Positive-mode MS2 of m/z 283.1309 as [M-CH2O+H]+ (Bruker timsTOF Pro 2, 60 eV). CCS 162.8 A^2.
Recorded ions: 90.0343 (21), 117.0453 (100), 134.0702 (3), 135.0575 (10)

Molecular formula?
C15H16N6O2
Suggested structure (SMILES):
n1cnc(C2CC(OC)CN2C(=O)c2cc3cccn3cn2)[nH]1
Molecule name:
5-[(2S,4R)-4-methoxy-1-{pyrrolo[1,2-c]pyrimidine-3-carbonyl}pyrrolidin-2-yl]-1H-1,2,4-triazole
